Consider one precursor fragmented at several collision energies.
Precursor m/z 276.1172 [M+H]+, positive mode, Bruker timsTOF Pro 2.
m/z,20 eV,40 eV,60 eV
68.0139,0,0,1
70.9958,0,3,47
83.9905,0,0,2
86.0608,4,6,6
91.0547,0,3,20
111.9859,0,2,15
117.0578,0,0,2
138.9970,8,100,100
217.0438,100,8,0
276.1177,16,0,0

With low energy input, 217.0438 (C11H9N2OS+) is the prominent product ion; with high energy input, 138.9970 (C5H3N2OS+) is.
- Peak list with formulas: 217.0438 C11H9N2OS+, 138.9970 C5H3N2OS+, 111.9859 C4H2NOS+, 91.0547 C7H7+
- Proposed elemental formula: C14H17N3OS
- Propose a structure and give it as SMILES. CCN(C)C(=O)Nc1nc(Cc2ccccc2)cs1
